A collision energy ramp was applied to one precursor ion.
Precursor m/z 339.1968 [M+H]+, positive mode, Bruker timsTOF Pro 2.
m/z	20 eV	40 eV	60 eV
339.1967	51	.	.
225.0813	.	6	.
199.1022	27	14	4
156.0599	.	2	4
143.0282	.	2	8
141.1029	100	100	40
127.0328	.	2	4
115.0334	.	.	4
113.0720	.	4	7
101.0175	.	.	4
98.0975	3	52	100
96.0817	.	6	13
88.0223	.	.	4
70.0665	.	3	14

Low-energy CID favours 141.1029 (C7H13N2O+), whereas high-energy CID favours 98.0975 (C6H12N+).
1. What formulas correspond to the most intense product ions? 199.1022 C8H15N4S+, 141.1029 C7H13N2O+, 98.0975 C6H12N+, 96.0817 C6H10N+, 70.0665 C4H8N+
2. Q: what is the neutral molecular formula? C15H26N6OS
3. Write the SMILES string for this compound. CCc1nsc(N2CCN(C(=O)NC3CCN(C)CC3)CC2)n1
